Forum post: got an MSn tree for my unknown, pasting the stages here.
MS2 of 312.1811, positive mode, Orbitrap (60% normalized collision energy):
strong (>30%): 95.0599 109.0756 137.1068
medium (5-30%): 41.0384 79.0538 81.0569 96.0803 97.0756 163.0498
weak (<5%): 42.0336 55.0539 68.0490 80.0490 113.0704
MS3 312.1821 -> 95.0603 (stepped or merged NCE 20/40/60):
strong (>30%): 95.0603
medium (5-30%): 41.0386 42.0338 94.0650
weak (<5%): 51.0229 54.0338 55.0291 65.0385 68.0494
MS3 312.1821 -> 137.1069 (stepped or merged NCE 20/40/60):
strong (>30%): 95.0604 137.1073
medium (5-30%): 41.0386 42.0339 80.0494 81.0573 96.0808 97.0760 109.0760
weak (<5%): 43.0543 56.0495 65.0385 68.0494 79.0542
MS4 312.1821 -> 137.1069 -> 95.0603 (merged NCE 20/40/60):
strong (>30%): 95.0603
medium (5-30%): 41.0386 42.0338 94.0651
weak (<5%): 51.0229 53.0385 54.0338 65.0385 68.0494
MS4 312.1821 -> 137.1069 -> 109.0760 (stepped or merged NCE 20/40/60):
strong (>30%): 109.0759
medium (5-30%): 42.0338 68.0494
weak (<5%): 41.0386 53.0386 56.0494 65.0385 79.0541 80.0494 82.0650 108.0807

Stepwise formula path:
C17H22N5O+ -(C12H15N3O)-> C5H7N2+
C17H22N5O+ -(C9H9N3O)-> C8H13N2+ -(C3H6)-> C5H7N2+
C17H22N5O+ -(C9H9N3O)-> C8H13N2+ -(C2H4)-> C6H9N2+
1. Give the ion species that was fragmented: [M+H]+
2. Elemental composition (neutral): C17H21N5O
3. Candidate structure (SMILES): CCCn1nc(C)cc1CN(C)C(=O)c1cn2ccccc2n1
